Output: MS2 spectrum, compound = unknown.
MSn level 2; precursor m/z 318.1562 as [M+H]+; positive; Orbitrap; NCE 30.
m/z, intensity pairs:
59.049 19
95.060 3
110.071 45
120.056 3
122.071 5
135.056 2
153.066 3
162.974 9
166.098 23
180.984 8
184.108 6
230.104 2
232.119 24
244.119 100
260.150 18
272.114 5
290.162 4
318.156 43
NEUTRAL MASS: 317.1488
PRECURSOR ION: C15H20N5O3+
FRAGMENTS: 260.150 C13H18N5O+; 244.119 C12H14N5O+; 232.119 C11H14N5O+; 184.108 C8H14N3O2+; 166.098 C8H12N3O+; 122.071 C6H8N3+; 110.071 C5H8N3+; 59.049 C3H7O+
FORMULA: C15H19N5O3
GROUPS: amide, pyrazole, pyrimidine
SMILES: CCOCC(=O)Nc1cc(C)nn1-c1nc(=O)c2c([nH]1)CCC2
